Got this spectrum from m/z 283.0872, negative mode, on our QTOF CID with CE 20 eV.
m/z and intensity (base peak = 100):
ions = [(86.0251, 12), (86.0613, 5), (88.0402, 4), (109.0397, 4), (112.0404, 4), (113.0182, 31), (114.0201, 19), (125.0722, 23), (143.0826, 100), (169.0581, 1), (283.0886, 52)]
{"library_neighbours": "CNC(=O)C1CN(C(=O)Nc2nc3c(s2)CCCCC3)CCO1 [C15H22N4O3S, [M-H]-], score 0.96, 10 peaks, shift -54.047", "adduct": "[M-H]-", "candidate_formulas": "C11H16N4O3S (+0.6 ppm), C11H13F5N2O (-1.2 ppm), C9H18F2N4S2 (+1.3 ppm), C13H17ClF4 (-3.6 ppm), C10H20O7S (+5.3 ppm); 34 CHNOPSFCl formulas within 10 ppm", "formula": "C11H16N4O3S", "fragments": "143.0826 C6H11N2O2-; 125.0722 C6H9N2O-; 113.0182 C4H5N2S-", "groups": "amide; urea; morpholine; thiazole", "name": "N2-methyl-N4-(4-methyl-1,3-thiazol-2-yl)morpholine-2,4-dicarboxamide", "smiles": "CNC(=O)C1CN(C(=O)Nc2nc(C)cs2)CCO1"}
